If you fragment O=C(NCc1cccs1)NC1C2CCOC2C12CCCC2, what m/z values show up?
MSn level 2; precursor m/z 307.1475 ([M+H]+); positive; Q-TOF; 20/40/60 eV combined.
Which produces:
77.0397:3 79.0555:8 81.0713:6 83.0503:12 91.0554:8 93.0711:4 95.0866:2 97.0119:100 105.0711:7 107.0866:6 109.0654:3 133.1023:5 151.1127:42 168.1394:51 223.1451:3 307.1491:39
Collision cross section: 169.4
